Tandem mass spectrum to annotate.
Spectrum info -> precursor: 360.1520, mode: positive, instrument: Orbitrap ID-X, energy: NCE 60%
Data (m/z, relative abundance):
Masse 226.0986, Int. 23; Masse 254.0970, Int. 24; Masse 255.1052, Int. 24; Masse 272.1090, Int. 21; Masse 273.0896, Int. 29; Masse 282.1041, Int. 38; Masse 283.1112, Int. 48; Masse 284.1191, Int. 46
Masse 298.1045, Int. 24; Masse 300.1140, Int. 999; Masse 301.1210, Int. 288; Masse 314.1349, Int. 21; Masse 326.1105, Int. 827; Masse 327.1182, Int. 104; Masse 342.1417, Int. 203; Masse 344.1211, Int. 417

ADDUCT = [M+H]+
NEUTRAL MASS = 359.1441
PRECURSOR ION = C20H19BN3O3+
FRAGMENTS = 344.1211 C19H15BN3O3+, 342.1417 C20H17BN3O2+, 327.1182 C19H14BN3O2+, 326.1105 C19H13BN3O2+, 301.1210 C19H15N3O+, 300.1140 C19H14N3O+, 284.1191 C19H14N3+, 283.1112 C19H13N3+
NEUTRAL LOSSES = H2O (water) to 342.1417
FORMULA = C20H18BN3O3
RDBE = 14
GROUPS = methoxy, benzene ring, pyridine, pyrazole
SMILES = COc1c(B(O)O)cccc1-c1nc2ccc3[nH]ncc3c2c2c1CCC2
